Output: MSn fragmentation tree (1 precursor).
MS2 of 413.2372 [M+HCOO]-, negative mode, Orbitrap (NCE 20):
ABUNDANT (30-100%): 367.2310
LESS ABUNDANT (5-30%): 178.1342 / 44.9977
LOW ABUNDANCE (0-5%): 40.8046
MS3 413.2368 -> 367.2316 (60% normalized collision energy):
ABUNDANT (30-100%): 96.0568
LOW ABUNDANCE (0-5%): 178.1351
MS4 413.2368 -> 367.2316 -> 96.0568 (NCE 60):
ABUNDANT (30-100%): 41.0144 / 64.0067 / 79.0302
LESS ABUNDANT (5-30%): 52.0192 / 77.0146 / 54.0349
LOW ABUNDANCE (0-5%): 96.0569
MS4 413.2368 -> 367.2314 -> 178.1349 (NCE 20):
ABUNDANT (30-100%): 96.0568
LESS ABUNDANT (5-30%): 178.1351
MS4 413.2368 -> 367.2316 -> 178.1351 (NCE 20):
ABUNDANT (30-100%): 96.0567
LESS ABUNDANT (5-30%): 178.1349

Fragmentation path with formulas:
C20H31F2N4O3- -(CH2O2)-> C19H29F2N4O- -(C15H23F2NO)-> C4H6N3-
C20H31F2N4O3- -(CH2O2)-> C19H29F2N4O- -(C9H13F2NO)-> C10H16N3-
C20H31F2N4O3- -(CH2O2)-> C19H29F2N4O- -(C9H13F2NO)-> C10H16N3-
{"formula": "C19H30F2N4O", "smiles": "Cc1cn(C2CCCCC2)nc1NC(=O)NC(C)C1CCC(F)(F)CC1"}
